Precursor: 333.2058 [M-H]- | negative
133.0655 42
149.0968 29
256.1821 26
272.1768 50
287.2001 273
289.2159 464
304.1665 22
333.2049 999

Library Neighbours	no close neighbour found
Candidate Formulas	C13H27FN6O3 (+0.6 ppm), C18H32F2OS (-3.3 ppm), C20H30O4 (-4.0 ppm), C16H26N6O2 (+4.0 ppm); 8 CHNOPSFCl formulas within 5 ppm
Formula	C20H30O4
Precursor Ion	C20H29O4-
Class	Organoheterocyclic compounds / Naphthofurans
Smiles	CC1C2=CC(=O)OC2(O)CC2C1CCC1C(C)(C)CCC(O)C21C
Instrument	Orbitrap ID-X
Collision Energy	stepped or merged NCE 20/45/60
